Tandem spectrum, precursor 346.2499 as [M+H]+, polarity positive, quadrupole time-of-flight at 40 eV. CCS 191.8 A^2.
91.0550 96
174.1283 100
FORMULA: C20H31N3O2
SMILES: C1CC(NC(=O)CN(C)C2CCCN(Cc3ccccc3)C2)CCO1
